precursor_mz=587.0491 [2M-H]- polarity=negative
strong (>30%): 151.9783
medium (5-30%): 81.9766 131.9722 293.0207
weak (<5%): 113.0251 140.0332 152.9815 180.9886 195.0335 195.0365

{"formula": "C10H9F3N2O3S", "fragments": "151.9783 C4HF3NS-; 131.9722 C4F2NS-", "smiles": "O=C(O)C1CC1C(=O)NCc1nc(C(F)(F)F)cs1", "name": "2-({[4-(trifluoromethyl)-1,3-thiazol-2-yl]methyl}carbamoyl)cyclopropane-1-carboxylic acid", "instrument": "Bruker timsTOF Pro 2", "collision_energy": "60 eV", "ccs": "224.5"}
